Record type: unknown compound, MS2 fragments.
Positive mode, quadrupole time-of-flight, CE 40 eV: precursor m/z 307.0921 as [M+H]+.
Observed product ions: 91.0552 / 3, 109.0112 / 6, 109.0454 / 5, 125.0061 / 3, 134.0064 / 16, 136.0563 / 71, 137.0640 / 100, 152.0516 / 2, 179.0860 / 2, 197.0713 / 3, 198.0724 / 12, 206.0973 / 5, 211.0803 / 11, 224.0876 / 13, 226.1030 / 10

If [M+H]+ is correct, the neutral compound is 307.0921 - 1.0073 = 306.0848 Da.
Of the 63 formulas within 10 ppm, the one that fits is C15H15FN2O2S (+3.3 ppm, RDBE 9).
Subformula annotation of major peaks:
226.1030 C15H13FN+, loss of H3NO2S
224.0876 C15H11FN+, loss of H5NO2S
198.0724 C13H9FN+, loss of C2H7NO2S
136.0563 C8H7FN+, loss of C7H9NO2S
134.0064 C7H4NS+, loss of C8H12FNO2
109.0454 C7H6F+, loss of C8H10N2O2S; fluorobenzyl
109.0112 C6H5S+, loss of C9H11FN2O2
On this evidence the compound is 2-[(4-fluoro-2,3-dihydro-1H-indol-1-yl)methyl]benzene-1-sulfonamide (C15H15FN2O2S), SMILES NS(=O)(=O)c1ccccc1CN1CCc2c(F)cccc21.
